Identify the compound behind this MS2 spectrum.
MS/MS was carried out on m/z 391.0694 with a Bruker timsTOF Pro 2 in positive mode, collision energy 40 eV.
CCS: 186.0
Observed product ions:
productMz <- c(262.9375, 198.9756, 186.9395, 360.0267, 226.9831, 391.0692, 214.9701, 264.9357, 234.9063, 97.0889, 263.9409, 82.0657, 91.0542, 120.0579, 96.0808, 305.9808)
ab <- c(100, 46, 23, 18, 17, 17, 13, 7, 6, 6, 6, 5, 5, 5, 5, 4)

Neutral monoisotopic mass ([M+H]+): 391.0694 - 1.0073 = 390.0621 Da
The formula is C15H23BrN2O3S (+2.2 ppm, RDBE 5).
Key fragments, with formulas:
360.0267 C14H19BrNO3S+, loss of methylamine (CH5N)
262.9375 C8H8BrO3S+, loss of C7H16N2
234.9063 C6H4BrO3S+, loss of C9H20N2
198.9756 C8H8BrO+, loss of C7H16N2O2S
97.0889 C6H11N+, loss of C9H13BrNO3S
91.0542 C7H7+, loss of C8H17BrN2O3S
82.0657 C5H8N+, loss of C10H16BrNO3S
Fragment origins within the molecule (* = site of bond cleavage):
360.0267 *CC1CCCN(S(=O)(=O)c2ccc(OCC)c(Br)c2)C1
262.9375 *S(=O)(=O)c1ccc(OCC)c(Br)c1
234.9063 *Oc1ccc(S(*)(=O)=O)cc1Br
198.9756 *c1ccc(OCC)c(Br)c1
Formula C15H23BrN2O3S - structure CCOc1ccc(S(=O)(=O)N2CCCC(CNC)C2)cc1Br.
